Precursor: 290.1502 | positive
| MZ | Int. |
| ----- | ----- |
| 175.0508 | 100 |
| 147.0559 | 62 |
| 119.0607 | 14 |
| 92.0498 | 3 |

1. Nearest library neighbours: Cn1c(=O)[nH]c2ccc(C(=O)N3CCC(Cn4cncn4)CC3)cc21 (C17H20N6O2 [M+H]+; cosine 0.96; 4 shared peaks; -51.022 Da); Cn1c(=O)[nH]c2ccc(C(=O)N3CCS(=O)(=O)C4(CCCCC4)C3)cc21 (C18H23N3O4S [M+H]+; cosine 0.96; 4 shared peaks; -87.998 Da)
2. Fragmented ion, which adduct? [M+H]+
3. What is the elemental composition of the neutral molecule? C15H19N3O3
4. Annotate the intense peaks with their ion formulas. 175.0508 C9H7N2O2+; 147.0559 C8H7N2O+; 119.0607 C7H7N2+
5. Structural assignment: CC1CN(C(=O)c2ccc3c(c2)[nH]c(=O)n3C)CC(C)O1
6. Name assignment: 5-[(2R,6S)-2,6-dimethylmorpholine-4-carbonyl]-1-methyl-2,3-dihydro-1H-1,3-benzodiazol-2-one
7. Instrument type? Bruker timsTOF Pro 2
8. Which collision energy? 40 eV
9. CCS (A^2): 171.0
